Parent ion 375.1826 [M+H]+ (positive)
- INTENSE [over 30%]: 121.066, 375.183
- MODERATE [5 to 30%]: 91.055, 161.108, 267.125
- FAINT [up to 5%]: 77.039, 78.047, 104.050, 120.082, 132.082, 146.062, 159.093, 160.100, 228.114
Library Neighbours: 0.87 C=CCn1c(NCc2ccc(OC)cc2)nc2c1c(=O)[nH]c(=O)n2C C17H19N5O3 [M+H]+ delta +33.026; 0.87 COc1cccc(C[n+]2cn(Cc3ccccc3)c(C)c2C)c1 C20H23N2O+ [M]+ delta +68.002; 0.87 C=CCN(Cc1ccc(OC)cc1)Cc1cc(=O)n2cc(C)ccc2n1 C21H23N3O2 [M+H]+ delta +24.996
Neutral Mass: 374.1743
Candidate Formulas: C22H22N4O2 (+2.8 ppm), C19H32ClO3P (-6.5 ppm), C11H24F2N6O6 (+7.4 ppm), C13H32Cl2N6S (-8.8 ppm), C20H21F3N4 (+9.3 ppm); 81 CHNOPSFCl formulas within 10 ppm
Formula: C22H22N4O2
Fragments: 267.125 C15H15N4O+, 161.108 C10H13N2+, 121.066 C8H9O+
Groups: methoxy, aniline nitrogen, nitrile, benzene ring, piperazine
Smiles: COc1ccc(Cc2nc(C#N)c(N3CCN(c4ccccc4)CC3)o2)cc1
Instrument: Bruker timsTOF Pro 2
Collision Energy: 20/40/60 eV combined
Ccs: 198.5
